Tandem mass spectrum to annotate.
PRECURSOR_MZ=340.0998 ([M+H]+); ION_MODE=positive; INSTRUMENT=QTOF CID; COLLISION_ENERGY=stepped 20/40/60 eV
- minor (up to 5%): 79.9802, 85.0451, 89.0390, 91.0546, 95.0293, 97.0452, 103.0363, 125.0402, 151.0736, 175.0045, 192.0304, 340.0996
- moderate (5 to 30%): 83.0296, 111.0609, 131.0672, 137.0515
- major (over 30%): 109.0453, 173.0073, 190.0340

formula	C14H17F4NO2S
smiles	FC(F)(F)C1CCCCC1NS(=O)(=O)c1cc(C)ccc1F
name	2-fluoro-5-methyl-N-[2-(trifluoromethyl)cyclohexyl]benzene-1-sulfonamide
